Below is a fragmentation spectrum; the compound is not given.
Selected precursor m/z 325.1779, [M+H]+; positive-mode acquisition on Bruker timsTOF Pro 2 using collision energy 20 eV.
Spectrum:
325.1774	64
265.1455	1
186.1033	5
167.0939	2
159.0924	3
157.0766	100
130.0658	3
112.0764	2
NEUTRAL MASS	324.1699
PRECURSOR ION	C17H21N6O+
FRAGMENTS	186.1033 C11H12N3+, 159.0924 C10H11N2+, 157.0766 C10H9N2+
FORMULA	C17H20N6O
RDBE	11
GROUPS	methoxy; tertiary amine; benzene ring; pyrrolidine; pyrazole
SMILES	COC1CN(Cc2ccnn2-c2ccccc2)CC1c1c[nH]nn1
